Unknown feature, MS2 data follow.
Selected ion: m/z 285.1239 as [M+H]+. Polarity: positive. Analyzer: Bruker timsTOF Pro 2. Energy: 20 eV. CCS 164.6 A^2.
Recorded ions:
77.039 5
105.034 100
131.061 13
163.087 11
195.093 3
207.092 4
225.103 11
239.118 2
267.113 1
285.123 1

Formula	C16H16N2O3
Smiles	COCC(=O)Nc1ccccc1NC(=O)c1ccccc1
